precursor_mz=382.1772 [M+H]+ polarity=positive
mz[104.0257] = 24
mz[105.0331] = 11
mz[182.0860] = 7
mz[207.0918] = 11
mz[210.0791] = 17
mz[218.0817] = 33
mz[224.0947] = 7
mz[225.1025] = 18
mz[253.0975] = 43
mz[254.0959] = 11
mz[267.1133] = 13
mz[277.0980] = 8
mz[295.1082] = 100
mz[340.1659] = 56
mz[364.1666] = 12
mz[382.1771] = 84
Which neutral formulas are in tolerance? C13H27F4N3O3S (-2.6 ppm), C21H23N3O4 (+2.8 ppm), C26H23NO2 (-7.8 ppm), C11H27N9O2S2 (-7.8 ppm), C15H28ClN3O6 (+8.6 ppm); 76 CHNOPSFCl formulas within 10 ppm. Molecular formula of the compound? C21H23N3O4. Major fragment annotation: 340.1659 C19H22N3O3+, 295.1082 C17H15N2O3+, 253.0975 C15H13N2O2+. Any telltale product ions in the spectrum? 105.0331 = benzoyl. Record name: N-(3-acetamido-2-methylphenyl)-4-(morpholine-4-carbonyl)benzamide. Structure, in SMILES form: CC(=O)Nc1cccc(NC(=O)c2ccc(C(=O)N3CCOCC3)cc2)c1C. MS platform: Bruker timsTOF Pro 2. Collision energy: stepped 20/40/60 eV. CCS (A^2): 189.0.
